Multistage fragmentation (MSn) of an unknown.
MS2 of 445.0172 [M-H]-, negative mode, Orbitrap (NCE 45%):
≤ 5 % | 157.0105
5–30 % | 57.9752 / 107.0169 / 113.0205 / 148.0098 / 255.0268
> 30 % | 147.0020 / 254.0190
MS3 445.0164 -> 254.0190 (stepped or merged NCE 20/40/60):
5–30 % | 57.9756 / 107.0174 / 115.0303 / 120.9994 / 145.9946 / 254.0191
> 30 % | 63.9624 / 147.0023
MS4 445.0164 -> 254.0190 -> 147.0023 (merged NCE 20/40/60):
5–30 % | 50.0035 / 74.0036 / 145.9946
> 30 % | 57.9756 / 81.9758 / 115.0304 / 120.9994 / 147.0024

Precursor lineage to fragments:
C17H15F2N2O4S3- -(C7H5F2O2S)-> C10H10N2O2S2- -(C3H7O2S)-> C7H3N2S-
1. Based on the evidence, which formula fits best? C17H16F2N2O4S3
2. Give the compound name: 1-(3,5-DIFLUOROPHENYL)-N-[2-(PROPANE-1-SULFONYL)-1,3-BENZOTHIAZOL-6-YL]METHANESULFONAMIDE
3. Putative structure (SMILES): CCCS(=O)(=O)c1nc2ccc(NS(=O)(=O)Cc3cc(F)cc(F)c3)cc2s1
